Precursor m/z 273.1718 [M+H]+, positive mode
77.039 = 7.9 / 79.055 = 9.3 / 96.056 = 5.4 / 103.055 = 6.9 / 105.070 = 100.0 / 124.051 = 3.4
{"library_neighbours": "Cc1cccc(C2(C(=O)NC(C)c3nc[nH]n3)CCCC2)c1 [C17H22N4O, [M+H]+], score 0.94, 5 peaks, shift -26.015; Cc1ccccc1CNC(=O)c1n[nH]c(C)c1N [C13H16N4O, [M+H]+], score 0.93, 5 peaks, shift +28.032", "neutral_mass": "272.1637", "formula": "C15H20N4O", "fragments": "105.070 C8H9+; 79.055 C6H7+; 77.039 C6H5+", "diagnostic_ions": "77.039 = phenyl", "name": "N-ethyl-N-[(2-methylphenyl)methyl]-3-(4H-1,2,4-triazol-3-yl)propanamide", "smiles": "CCN(Cc1ccccc1C)C(=O)CCc1nnc[nH]1", "instrument": "Bruker timsTOF Pro 2", "collision_energy": "40 eV", "ccs": "167.6"}
